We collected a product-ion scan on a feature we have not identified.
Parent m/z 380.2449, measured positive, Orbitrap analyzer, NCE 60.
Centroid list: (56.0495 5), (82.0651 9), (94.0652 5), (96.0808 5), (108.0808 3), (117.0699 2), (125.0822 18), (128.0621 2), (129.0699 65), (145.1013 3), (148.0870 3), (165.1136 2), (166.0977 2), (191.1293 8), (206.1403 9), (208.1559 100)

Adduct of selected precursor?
[M+H]+
Top-ranked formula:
C22H29N5O
Functional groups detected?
amide; secondary amine; benzene ring; piperidine
SMILES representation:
O=C(CC1CCc2ccccc2C1)N1CCC(c2nnc3n2CCNC3)CC1
